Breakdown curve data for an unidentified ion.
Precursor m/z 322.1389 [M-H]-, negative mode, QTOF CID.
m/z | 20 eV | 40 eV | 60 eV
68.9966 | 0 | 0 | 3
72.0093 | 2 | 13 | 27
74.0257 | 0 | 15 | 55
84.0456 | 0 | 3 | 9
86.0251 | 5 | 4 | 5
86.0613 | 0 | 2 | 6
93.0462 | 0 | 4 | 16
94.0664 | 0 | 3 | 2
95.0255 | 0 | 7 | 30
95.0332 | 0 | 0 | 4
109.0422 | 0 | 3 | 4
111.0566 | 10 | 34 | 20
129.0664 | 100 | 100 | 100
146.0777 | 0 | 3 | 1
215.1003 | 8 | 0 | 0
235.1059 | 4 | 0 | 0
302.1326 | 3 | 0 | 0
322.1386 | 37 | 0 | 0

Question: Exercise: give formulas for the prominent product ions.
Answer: 129.0664 C5H9N2O2-; 111.0566 C5H7N2O-; 95.0255 C4H3N2O-; 93.0462 C5H5N2-; 74.0257 C2H4NO2-; 72.0093 C2H2NO2-
Question: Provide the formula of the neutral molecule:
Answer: C13H20F3N3O3
Question: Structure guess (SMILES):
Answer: C(=O)(NC(C1CCCC1)C(F)(F)F)N1CCOC(C(N)=O)C1
